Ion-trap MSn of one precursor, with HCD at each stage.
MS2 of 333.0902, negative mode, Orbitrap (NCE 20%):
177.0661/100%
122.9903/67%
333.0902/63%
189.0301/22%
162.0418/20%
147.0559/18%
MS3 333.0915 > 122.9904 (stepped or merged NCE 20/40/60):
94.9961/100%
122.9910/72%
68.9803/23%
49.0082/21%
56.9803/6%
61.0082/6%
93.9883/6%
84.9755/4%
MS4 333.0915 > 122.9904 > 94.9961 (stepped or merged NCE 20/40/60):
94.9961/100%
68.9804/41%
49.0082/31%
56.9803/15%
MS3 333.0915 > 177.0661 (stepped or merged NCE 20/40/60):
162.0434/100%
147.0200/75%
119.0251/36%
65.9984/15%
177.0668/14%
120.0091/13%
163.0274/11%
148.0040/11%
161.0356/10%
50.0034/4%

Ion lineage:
C16H17N2O4S- -(C10H14N2O3)-> C6H3OS- -(CO)-> C5H3S-
C16H17N2O4S- -(C7H8O2S)-> C9H9N2O2-
Precursor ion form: [M-H]-. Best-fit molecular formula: C16H18N2O4S. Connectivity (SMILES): COc1cc(OC)c(OC)cc1C=NNC(=O)Cc1cccs1.
